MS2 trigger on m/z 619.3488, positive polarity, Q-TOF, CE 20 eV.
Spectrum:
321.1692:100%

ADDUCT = [2M+Na]+
NEUTRAL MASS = 298.1794
FORMULA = C17H22N4O
